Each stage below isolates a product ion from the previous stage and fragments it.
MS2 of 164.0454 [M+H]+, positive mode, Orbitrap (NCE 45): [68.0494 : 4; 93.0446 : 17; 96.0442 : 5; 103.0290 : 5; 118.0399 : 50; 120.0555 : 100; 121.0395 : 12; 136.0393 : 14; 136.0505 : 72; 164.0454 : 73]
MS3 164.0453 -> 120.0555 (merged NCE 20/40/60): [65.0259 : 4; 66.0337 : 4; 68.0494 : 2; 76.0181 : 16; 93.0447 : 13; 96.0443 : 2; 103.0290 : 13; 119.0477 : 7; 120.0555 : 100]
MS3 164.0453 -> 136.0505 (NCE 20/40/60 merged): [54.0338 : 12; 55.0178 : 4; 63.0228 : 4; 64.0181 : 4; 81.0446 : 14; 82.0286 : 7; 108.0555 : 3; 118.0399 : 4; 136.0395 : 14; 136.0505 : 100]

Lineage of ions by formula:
C7H6N3O2+ -(CO2)-> C6H6N3+
C7H6N3O2+ -(CO)-> C6H6N3O+
Question: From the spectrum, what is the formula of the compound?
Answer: C7H5N3O2
Question: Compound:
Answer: 3H-IMIDAZO[4,5-B]PYRIDINE-6-CARBOXYLIC ACID
Question: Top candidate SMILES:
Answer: O=C(O)c1cnc2nc[nH]c2c1
